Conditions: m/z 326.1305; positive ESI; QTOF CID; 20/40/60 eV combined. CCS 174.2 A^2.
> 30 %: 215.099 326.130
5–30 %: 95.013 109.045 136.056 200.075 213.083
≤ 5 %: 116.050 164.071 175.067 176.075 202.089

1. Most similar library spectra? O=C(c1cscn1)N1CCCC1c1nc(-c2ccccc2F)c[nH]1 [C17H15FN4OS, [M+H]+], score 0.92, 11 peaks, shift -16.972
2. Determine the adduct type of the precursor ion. [M+H]+
3. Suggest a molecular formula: C18H16FN3O2
4. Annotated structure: O=C(c1ccco1)N1CCCC1c1nc(-c2ccccc2F)c[nH]1
5. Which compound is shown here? 4-(2-fluorophenyl)-2-[1-(furan-2-carbonyl)pyrrolidin-2-yl]-1H-imidazole
